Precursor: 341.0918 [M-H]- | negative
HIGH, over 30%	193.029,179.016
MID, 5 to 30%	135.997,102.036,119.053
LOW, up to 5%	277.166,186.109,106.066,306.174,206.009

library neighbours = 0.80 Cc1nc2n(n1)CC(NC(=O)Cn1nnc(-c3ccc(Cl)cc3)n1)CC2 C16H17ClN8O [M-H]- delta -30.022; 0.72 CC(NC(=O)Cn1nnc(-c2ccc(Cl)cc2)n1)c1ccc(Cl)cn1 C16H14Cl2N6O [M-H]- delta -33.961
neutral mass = 342.0996
formula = C16H15ClN6O
fragments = 193.029 C8H6ClN4-; 179.016 C7H4ClN4-; 106.066 C7H8N-; 102.036 C7H4N-
name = 2-[5-(4-chlorophenyl)-2H-1,2,3,4-tetrazol-2-yl]-N-[(3-methylpyridin-2-yl)methyl]acetamide
smiles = Cc1cccnc1CNC(=O)Cn1nnc(-c2ccc(Cl)cc2)n1
instrument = Bruker timsTOF Pro 2
collision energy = stepped 20/40/60 eV
ccs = 183.9
